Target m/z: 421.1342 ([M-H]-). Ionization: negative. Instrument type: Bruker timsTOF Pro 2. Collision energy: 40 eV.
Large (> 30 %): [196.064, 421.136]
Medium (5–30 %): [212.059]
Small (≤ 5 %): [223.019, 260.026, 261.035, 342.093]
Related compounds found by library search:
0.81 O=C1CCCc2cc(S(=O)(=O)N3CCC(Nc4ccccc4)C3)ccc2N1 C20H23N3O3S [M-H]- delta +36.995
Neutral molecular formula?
C22H22N4O3S
Peak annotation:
196.064 C12H8N2O-
Propose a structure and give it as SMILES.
O=C(Nc1ccc(S(=O)(=O)N2CCN(c3ccccc3)CC2)cc1)c1ccncc1
Molecule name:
N-{4-[(4-phenylpiperazin-1-yl)sulfonyl]phenyl}pyridine-4-carboxamide
